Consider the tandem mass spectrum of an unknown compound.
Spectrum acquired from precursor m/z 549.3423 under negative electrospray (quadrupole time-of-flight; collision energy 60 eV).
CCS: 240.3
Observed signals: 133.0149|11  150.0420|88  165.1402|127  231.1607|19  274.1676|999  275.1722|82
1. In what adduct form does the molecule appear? [2M-H]-
2. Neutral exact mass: 275.1746
3. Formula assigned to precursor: C28H41N10O2-
4. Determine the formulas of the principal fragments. 274.1676 C14H20N5O-; 150.0420 C5H4N5O-
5. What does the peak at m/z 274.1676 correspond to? C14H20N5O-
6. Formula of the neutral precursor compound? C14H21N5O
7. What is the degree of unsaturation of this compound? 7
8. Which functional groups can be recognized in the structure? pyrazole; pyrimidine
9. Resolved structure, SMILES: CC(C)(C)C1CCCC1Nc1nc(=O)c2cn[nH]c2[nH]1
10. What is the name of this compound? 6-[(2-tert-butylcyclopentyl)amino]-1H,4H,7H-pyrazolo[3,4-d]pyrimidin-4-one
